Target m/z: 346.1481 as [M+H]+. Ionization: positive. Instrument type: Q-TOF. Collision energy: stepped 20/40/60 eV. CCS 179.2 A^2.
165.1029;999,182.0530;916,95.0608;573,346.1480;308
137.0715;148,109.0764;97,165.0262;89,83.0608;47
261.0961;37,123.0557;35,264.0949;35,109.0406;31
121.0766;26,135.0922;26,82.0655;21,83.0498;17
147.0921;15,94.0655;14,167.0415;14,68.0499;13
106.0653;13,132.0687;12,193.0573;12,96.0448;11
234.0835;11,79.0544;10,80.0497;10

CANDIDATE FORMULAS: C17H17F2N5O (+2.0 ppm), C10H25FN5O3PS (+2.5 ppm), C11H22ClF2N5O3 (+8.4 ppm); 57 CHNOPSFCl formulas within 10 ppm
FORMULA: C17H17F2N5O
FRAGMENTS: 182.0530 C8H6F2N3+; 165.1029 C9H13N2O+; 165.0262 C8H3F2N2+; 137.0715 C7H9N2O+; 123.0557 C6H7N2O+; 109.0764 C6H9N2+; 95.0608 C5H7N2+; 83.0608 C4H7N2+
GROUPS: benzene ring; pyrazole; pyrimidine; aryl fluoride
SMILES: Cn1cc(C2OCCCC2Nc2ncnc3cc(F)c(F)cc23)cn1
